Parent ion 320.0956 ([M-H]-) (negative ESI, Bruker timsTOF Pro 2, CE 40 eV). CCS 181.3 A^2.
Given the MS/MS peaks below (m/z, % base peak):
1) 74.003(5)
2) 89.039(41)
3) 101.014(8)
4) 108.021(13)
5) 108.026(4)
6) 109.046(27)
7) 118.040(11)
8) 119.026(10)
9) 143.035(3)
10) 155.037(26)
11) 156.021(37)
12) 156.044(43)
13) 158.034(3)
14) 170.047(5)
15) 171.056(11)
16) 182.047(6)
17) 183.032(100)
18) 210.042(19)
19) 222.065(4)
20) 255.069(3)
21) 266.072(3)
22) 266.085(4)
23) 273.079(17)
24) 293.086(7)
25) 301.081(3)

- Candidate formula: C17H12FN5O
- Proposed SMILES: c1cnc(-n2cc(NC(=O)c3ccc(C)cc3F)cn2)c(C#N)c1
